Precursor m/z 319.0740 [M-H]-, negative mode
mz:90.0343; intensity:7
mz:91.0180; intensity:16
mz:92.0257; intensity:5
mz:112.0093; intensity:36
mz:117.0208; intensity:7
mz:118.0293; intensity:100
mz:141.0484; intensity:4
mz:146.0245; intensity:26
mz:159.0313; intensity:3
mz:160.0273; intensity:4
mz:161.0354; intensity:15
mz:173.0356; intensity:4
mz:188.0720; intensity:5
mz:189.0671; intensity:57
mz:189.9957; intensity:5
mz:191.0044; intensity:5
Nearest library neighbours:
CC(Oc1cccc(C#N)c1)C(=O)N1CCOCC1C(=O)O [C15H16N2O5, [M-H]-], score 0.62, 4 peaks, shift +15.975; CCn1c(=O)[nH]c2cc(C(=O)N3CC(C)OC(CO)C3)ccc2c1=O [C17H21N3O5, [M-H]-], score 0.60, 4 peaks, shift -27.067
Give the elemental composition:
C15H16N2O4S
Annotated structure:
c1(C(=O)N(CC)c2nc(C)cs2)cccc(OCC(=O)O)c1
MS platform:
Bruker timsTOF Pro 2
CE:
60 eV
CCS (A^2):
198.1
